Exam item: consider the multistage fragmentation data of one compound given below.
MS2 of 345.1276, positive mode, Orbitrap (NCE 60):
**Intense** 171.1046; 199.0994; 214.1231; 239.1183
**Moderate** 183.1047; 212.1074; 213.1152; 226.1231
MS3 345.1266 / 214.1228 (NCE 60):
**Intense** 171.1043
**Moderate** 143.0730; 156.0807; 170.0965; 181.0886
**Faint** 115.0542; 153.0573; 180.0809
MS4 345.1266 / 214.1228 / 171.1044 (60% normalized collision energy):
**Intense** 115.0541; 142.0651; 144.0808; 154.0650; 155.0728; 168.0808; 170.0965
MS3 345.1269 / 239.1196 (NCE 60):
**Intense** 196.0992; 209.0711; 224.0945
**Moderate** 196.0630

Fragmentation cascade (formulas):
C18H21N2O3S+, minus C3H6O2S gives C15H15N2O+
Question: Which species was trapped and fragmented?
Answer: [M+H]+
Question: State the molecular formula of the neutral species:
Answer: C18H20N2O3S
Question: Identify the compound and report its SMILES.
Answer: COc1ccc2nc(C3CC3)cc(C(=O)N3CC[S+]([O-])CC3)c2c1
